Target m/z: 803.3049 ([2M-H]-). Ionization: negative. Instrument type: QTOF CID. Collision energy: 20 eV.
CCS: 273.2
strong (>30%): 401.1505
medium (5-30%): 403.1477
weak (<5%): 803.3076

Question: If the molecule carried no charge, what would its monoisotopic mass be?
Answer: 402.1571
Question: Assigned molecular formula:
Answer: C19H23ClN6O2
